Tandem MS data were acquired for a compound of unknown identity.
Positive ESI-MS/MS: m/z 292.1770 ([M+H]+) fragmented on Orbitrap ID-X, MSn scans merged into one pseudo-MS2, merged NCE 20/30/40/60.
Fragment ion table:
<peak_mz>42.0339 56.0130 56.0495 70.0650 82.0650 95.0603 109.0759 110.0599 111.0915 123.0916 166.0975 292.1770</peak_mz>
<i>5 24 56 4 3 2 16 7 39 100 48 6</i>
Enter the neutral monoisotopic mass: 291.1695
Write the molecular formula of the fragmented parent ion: C14H22N5O2+
Product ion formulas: 166.0975 C8H12N3O+, 123.0916 C7H11N2+, 111.0915 C6H11N2+, 110.0599 C6H8NO+, 109.0759 C6H9N2+, 56.0495 C3H6N+, 56.0130 C2H2NO+, 42.0339 C2H4N+
Peak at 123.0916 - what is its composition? C7H11N2+
Loss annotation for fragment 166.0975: C6H10N2O
State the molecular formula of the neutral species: C14H21N5O2
From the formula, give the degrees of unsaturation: 7
What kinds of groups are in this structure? urea, pyrazole
Top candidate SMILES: CCc1onc(C)c1NC(=O)NCc1c(C)nn(C)c1C
